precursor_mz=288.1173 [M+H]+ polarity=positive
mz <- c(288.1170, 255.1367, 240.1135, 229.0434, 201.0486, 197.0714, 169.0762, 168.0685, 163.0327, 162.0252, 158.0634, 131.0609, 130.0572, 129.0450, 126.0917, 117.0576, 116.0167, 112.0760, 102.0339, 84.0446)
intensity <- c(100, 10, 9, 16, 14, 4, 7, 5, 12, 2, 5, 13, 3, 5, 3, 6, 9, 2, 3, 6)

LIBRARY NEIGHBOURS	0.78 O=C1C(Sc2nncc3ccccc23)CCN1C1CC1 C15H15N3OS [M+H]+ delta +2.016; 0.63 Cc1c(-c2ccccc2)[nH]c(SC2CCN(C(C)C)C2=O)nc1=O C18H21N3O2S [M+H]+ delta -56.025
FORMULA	C15H17N3OS
FRAGMENTS	229.0434 C12H9N2OS+; 201.0486 C11H9N2S+; 163.0327 C8H7N2S+; 131.0609 C8H7N2+; 116.0167 C4H6NOS+
RDBE	9
SMILES	CC(C)N1CCC(Sc2nncc3ccccc23)C1=O
INSTRUMENT	Bruker timsTOF Pro 2
COLLISION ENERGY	stepped 20/40/60 eV
CCS	162.9
